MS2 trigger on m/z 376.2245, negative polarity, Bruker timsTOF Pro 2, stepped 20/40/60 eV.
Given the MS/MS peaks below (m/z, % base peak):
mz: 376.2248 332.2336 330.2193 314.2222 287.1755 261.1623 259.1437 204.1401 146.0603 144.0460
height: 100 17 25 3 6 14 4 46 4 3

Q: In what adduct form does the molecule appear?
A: [M-H]-
Q: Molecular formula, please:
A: C20H31N3O4
Q: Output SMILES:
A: CC1CN(Cc2ccc(C(=O)N(CCN(C)C)CC(=O)O)cc2)CC(C)O1
